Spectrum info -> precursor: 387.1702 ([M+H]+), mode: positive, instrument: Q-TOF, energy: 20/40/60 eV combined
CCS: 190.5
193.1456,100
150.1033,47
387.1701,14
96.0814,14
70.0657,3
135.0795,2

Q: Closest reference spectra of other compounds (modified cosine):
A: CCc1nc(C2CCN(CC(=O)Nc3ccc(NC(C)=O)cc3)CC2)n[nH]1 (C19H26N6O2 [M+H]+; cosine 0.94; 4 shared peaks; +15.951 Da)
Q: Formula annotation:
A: C19H23ClN6O
Q: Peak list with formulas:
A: 193.1456 C10H17N4+, 150.1033 C8H12N3+, 96.0814 C6H10N+
Q: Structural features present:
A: tertiary amine; benzene ring; piperidine; aryl chloride
Q: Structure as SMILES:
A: CCc1nc(C2CCN(CCc3nc(-c4ccc(Cl)cc4)no3)CC2)n[nH]1
